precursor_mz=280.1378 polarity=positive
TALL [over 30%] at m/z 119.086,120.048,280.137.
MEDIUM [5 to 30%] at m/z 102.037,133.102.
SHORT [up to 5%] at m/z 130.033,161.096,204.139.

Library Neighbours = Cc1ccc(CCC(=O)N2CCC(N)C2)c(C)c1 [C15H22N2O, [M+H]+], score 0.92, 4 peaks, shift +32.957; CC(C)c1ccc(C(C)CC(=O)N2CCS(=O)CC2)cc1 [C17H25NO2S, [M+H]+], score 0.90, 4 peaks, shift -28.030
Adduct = [M+H]+
Neutral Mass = 279.1293
Candidate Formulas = C10H16F3N5O (-0.6 ppm), C8H21N7S2 (+1.9 ppm), C15H21NO2S (+4.4 ppm), C7H18ClN9O (-6.3 ppm), C12H19F2NO4 (+8.3 ppm); 15 CHNOPSFCl formulas within 10 ppm
Formula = C15H21NO2S
Smiles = Cc1ccc(CCC(=O)N2CCS(=O)CC2)c(C)c1
Instrument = Bruker timsTOF Pro 2
Collision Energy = 20 eV
